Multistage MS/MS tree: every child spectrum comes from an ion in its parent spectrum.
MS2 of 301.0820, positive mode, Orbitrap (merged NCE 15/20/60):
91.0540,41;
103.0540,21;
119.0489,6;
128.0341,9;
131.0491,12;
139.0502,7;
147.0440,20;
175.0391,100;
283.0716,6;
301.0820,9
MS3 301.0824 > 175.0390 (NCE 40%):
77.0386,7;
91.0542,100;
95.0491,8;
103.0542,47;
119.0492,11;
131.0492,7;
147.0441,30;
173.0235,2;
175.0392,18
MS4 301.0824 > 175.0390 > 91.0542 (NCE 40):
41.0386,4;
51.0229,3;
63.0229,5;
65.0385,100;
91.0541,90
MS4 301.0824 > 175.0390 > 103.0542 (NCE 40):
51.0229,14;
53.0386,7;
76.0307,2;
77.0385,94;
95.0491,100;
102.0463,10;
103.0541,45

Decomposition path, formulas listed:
C15H13N2O5+ -(C5H6N2O2)-> C10H7O3+ -(C3O3)-> C7H7+
C15H13N2O5+ -(C5H6N2O2)-> C10H7O3+ -(C2O3)-> C8H7+
Q: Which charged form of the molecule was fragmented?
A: [M+H]+
Q: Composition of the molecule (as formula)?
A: C15H12N2O5
Q: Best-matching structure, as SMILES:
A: c12ccccc1c(CNC(=O)c1ncoc1C)c(C(=O)O)o2
